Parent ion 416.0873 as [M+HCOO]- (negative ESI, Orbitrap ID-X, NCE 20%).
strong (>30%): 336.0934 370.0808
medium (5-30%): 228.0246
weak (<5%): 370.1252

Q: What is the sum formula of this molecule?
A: C14H15F6N3S
Q: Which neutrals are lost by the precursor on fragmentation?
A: CH2O2 (formic acid from the adduct) to 370.0808
Q: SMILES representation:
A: FC(F)(F)c1cc(NC(=S)NCC2CCCN2)cc(C(F)(F)F)c1
